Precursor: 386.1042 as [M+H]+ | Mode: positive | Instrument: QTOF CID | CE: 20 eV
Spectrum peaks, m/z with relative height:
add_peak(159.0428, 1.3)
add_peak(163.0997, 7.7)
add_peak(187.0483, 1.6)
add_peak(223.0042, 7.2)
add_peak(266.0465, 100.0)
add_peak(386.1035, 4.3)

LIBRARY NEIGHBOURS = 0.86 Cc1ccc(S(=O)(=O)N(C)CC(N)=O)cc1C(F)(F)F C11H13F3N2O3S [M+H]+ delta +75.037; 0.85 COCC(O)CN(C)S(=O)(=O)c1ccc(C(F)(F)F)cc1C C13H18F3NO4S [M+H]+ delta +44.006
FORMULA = C18H18F3NO3S
SMILES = O=S(=O)(c1ccc(CC(F)(F)F)cc1)N1CCOCC1c1ccccc1
NAME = 3-phenyl-4-[4-(2,2,2-trifluoroethyl)benzenesulfonyl]morpholine
